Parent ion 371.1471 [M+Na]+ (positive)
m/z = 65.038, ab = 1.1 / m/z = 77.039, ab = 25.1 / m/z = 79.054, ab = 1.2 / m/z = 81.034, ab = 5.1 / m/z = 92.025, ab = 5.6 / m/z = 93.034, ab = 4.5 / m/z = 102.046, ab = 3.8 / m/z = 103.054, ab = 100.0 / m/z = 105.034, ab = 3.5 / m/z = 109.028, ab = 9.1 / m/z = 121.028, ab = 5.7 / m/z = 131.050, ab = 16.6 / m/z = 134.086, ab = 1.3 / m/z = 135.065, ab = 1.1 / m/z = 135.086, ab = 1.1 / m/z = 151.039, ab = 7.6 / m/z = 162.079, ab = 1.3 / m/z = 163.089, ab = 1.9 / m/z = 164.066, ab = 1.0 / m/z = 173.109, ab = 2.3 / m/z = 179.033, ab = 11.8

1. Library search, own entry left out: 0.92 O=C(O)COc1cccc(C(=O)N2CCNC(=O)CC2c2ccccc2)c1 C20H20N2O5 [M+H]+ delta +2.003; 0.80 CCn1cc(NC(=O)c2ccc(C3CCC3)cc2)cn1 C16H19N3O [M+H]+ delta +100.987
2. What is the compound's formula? C20H20N4O2
3. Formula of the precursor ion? C20H20N4NaO2+
4. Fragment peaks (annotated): 131.050 C9H7O+, 103.054 C8H7+, 77.039 C6H5+
5. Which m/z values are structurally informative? 105.034 = benzoyl; 77.039 = phenyl
6. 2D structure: CNC(=O)c1cccc(CCNC(=O)c2c[nH]nc2-c2ccccc2)c1
7. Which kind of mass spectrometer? Bruker timsTOF Pro 2
8. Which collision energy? 60 eV
9. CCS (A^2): 182.2
